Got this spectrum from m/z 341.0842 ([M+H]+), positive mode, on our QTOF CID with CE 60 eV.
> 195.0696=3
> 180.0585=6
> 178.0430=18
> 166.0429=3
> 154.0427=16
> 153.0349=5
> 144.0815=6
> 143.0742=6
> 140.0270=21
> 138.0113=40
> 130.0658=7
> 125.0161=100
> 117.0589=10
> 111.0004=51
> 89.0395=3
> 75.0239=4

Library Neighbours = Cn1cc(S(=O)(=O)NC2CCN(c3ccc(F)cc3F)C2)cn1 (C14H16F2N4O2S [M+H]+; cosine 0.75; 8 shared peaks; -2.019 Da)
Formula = C14H17ClN4O2S
Fragments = 154.0427 C6H8N3S+; 144.0815 C10H10N+; 143.0742 C10H9N+; 140.0270 C5H6N3S+; 138.0113 C5H4N3S+; 130.0658 C9H8N+; 117.0589 C8H7N+; 75.0239 C6H3+
Groups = aniline nitrogen; sulfonamide; benzene ring; pyrrolidine; pyrazole; aryl chloride
Smiles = Cn1nccc1S(=O)(=O)NC1CCN(c2ccc(Cl)cc2)C1
Name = N-[1-(4-chlorophenyl)pyrrolidin-3-yl]-1-methyl-1H-pyrazole-5-sulfonamide
